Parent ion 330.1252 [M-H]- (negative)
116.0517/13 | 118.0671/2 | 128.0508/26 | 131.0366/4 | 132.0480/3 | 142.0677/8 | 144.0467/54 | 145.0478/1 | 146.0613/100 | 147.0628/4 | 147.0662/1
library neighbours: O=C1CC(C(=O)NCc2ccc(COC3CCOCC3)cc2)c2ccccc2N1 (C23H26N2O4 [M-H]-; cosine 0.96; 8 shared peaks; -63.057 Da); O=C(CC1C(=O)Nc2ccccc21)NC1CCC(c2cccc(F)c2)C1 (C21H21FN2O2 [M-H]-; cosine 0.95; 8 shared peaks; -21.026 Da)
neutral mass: 331.1321
formula: C20H17N3O2
fragments: 146.0613 C9H8NO-; 144.0467 C9H6NO-; 142.0677 C10H8N-; 128.0508 C9H6N-; 116.0517 C8H6N-
rdbe: 14
smiles: O=C1CC(C(=O)NCc2ccnc3ccccc23)c2ccccc2N1
name: 2-oxo-N-[(quinolin-4-yl)methyl]-1,2,3,4-tetrahydroquinoline-4-carboxamide
instrument: Bruker timsTOF Pro 2
collision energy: 40 eV
ccs: 180.4
